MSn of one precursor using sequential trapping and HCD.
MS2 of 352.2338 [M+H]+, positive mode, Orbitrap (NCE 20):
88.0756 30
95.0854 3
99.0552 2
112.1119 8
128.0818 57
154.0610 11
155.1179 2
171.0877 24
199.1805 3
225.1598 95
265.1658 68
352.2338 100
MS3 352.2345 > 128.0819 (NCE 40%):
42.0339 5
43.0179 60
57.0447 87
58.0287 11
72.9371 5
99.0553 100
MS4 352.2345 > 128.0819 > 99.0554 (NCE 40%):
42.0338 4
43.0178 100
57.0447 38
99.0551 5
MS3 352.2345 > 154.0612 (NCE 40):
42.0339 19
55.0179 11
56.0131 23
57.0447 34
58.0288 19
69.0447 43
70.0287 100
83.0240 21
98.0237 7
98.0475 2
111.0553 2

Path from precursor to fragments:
C17H30N5O3+ -(C12H20N2O2)-> C5H10N3O+ -(CH3N)-> C4H7N2O+
C17H30N5O3+ -(C11H22N2O)-> C6H8N3O2+
formula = C17H29N5O3
smiles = Cc1noc(CCNC(=O)NCC2(N3CCOCC3)CCCCC2)n1
